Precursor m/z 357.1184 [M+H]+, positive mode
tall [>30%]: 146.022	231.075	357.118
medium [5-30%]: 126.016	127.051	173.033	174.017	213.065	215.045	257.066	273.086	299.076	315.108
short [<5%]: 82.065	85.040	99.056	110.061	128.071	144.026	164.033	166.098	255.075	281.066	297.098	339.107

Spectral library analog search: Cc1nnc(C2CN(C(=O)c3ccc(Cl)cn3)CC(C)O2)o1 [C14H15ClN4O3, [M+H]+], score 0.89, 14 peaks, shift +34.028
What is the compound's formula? C15H15F3N4O3
For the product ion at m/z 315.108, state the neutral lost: C2H2O
Best-matching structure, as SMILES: C(F)(F)(F)c1cccc(C(=O)N2CC(C)OC(c3nnc(C)o3)C2)n1
Instrument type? Bruker timsTOF Pro 2
Collision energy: 20/40/60 eV combined
